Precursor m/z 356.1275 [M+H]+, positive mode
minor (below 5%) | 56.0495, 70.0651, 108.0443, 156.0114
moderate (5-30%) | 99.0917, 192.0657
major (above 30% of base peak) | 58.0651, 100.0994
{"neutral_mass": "355.1202", "formula": "C15H21N3O5S", "precursor_ion": "C15H22N3O5S+", "rdbe": "7", "groups": "carboxylic acid, amide, tertiary amine, sulfonamide, benzene ring, piperazine", "smiles": "CN1CCN(S(=O)(=O)c2ccc(NC(=O)CCC(=O)O)cc2)CC1", "instrument": "Orbitrap ID-X", "collision_energy": "45% (normalized)"}
